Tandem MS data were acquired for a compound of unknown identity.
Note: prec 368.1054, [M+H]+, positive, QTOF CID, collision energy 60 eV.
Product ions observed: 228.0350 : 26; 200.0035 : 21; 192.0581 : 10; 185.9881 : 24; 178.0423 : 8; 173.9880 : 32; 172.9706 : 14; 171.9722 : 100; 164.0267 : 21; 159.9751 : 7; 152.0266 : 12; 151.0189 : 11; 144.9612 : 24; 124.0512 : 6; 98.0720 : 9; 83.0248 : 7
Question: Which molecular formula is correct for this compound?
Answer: C16H19Cl2N5O
Question: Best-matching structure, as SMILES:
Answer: Cc1nc(C(=O)NC2CCCN(c3ccc(Cl)cc3Cl)C2)n(C)n1
